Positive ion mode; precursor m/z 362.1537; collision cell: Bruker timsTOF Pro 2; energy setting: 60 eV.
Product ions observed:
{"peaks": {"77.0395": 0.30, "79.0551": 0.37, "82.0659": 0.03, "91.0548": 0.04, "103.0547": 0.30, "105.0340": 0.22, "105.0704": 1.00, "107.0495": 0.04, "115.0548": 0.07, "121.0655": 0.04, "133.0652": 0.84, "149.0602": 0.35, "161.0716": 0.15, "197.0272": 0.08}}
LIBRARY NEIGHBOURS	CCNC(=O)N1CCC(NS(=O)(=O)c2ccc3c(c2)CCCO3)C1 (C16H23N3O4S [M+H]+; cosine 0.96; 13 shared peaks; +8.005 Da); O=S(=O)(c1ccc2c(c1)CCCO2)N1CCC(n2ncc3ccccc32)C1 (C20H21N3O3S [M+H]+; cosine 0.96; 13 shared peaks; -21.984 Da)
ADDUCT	[M+H]+
FORMULA	C18H23N3O3S
DIAGNOSTIC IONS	91.0548 = benzyl/tropylium, 77.0395 = phenyl
GROUPS	sulfonamide, benzene ring, piperidine, pyrazole
SMILES	Cc1cnn(C2CCCN(S(=O)(=O)c3ccc4c(c3)CCCO4)C2)c1
